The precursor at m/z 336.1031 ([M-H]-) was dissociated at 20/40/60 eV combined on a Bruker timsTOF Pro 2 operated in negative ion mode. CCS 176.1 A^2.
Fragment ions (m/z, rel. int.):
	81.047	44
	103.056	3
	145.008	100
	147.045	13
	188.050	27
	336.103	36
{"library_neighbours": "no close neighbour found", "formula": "C15H19N3O4S", "precursor_ion": "C15H18N3O4S-", "fragments": "188.050 C6H10N3O2S-, 145.008 C4H5N2O2S-, 81.047 C4H5N2-", "smiles": "CCN(C(Cc1ccccc1)C(=O)O)S(=O)(=O)c1cnn(C)c1"}
